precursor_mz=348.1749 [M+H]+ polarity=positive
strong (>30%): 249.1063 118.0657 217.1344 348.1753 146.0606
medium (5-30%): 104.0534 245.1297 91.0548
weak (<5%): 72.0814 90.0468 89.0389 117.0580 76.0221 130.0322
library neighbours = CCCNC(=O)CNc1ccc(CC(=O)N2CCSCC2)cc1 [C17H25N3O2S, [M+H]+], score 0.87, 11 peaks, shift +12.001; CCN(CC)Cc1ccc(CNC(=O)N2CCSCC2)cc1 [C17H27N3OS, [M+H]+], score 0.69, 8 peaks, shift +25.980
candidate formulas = C13H20F3N7O (-1.5 ppm), C18H25N3O2S (+2.5 ppm), C23H22FNO (-2.6 ppm), C12H28Cl2FN5O (+6.1 ppm), C15H27Cl2N5 (+9.4 ppm); 50 CHNOPSFCl formulas within 10 ppm
formula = C18H25N3O2S
fragments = 249.1063 C13H17N2OS+, 217.1344 C13H17N2O+, 146.0606 C9H8NO+, 118.0657 C8H8N+, 104.0534 C4H10NS+
diagnostic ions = 91.0548 = benzyl/tropylium
smiles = C(C(=O)N1CCSCC1)c1ccc(NCC(=O)N(C)C2CC2)cc1
name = N-cyclopropyl-N-methyl-2-({4-[2-oxo-2-(thiomorpholin-4-yl)ethyl]phenyl}amino)acetamide
instrument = Bruker timsTOF Pro 2
collision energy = 20/40/60 eV combined
ccs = 195.7
